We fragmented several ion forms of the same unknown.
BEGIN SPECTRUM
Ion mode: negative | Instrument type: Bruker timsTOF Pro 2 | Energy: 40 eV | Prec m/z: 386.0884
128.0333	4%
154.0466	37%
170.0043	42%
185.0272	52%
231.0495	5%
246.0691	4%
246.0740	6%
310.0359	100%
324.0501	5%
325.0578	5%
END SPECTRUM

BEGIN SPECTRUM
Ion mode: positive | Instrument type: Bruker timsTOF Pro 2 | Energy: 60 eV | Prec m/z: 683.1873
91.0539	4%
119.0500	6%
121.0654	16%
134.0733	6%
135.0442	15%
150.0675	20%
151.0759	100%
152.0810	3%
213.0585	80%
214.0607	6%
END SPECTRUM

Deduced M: 341.0902 from 386.0884 as [M+HCOO]-; 341.0900 from 683.1873 as [2M+H]+.
Question: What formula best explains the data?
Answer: C16H17F2NO3S
Question: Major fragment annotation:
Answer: from the [2M+H]+ precursor, 213.0585 C10H13O3S+, 91.0539 C7H7+
Question: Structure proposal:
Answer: c1(C(C)Nc2ccc(F)c(F)c2)ccc(S(C)(=O)=O)c(OC)c1
Question: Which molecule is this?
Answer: 3,4-difluoro-N-[1-(4-methanesulfonyl-3-methoxyphenyl)ethyl]aniline
